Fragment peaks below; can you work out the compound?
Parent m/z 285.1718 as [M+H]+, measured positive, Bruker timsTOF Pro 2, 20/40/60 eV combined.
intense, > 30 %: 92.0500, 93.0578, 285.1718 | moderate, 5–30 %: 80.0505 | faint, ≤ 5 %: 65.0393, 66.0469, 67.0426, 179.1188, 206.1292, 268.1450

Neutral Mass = 284.1637
Fragments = 93.0578 C6H7N+; 92.0500 C6H6N+; 80.0505 C5H6N+
Formula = C16H20N4O
Rdbe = 9
Smiles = CC(C)(C)c1nn(Cc2cccnc2)c(O)c1CCC#N
